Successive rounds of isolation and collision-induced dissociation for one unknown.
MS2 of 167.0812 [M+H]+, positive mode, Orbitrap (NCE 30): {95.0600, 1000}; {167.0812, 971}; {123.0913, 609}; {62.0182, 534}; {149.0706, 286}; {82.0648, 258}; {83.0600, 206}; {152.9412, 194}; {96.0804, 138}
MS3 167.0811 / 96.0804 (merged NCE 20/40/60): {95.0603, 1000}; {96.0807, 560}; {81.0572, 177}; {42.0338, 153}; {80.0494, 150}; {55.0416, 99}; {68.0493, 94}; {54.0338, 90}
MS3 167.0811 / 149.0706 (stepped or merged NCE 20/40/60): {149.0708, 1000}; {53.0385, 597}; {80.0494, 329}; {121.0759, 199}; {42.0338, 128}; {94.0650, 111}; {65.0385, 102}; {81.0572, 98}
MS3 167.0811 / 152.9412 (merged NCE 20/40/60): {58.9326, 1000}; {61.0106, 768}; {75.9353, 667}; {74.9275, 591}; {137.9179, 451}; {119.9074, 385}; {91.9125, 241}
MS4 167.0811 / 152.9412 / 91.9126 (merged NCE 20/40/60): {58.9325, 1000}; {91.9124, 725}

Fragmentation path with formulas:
C8H11N2O2+, minus H2O gives C8H9N2O+
Formula: C8H10N2O2
Smiles: Cn1ncc(C(=O)O)c1C1CC1
